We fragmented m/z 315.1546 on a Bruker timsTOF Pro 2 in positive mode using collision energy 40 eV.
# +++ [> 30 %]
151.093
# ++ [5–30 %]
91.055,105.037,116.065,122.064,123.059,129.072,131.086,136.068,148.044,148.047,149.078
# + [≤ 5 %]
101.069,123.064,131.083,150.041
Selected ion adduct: [M+H]+. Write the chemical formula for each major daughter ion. 151.093 C10H12F+; 148.044 C5H10NO2S+; 136.068 C9H9F+; 123.059 C3H11N2OS+; 105.037 C4H9OS+. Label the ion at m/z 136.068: C9H9F+. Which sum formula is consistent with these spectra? C15H23FN2O2S. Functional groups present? urea, benzene ring, aryl fluoride. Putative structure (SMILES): C(C(C)NC(=O)NC(C)c1cc(C)c(F)c(C)c1)S(C)=O.
